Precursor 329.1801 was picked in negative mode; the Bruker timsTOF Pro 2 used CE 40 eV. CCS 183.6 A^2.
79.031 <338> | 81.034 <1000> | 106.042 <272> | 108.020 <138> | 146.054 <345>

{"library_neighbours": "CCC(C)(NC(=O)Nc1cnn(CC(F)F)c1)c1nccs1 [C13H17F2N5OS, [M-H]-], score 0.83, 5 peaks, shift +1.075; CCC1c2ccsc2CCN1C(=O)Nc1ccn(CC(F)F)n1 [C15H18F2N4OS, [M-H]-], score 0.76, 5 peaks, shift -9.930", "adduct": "[M-H]-", "neutral_mass": "330.1867", "formula": "C15H24F2N4O2", "fragments": "146.054 C5H6F2N3-; 108.020 C4H2N3O-; 81.034 C5H5O-", "smiles": "COCCC1(CNC(=O)Nc2cnn(CC(F)F)c2)CCCC1"}
